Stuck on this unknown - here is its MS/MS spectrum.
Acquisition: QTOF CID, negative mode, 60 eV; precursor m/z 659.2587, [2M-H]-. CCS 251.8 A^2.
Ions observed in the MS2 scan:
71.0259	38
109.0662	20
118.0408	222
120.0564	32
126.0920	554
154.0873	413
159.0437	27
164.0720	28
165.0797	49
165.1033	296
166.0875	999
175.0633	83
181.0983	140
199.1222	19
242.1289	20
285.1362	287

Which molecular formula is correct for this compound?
C16H18N4O4
Substructures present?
carboxylic acid; amide; pyridine
SMILES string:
O=C(O)C(C(=O)NCc1nc(-c2ccncc2)no1)C1CCCC1
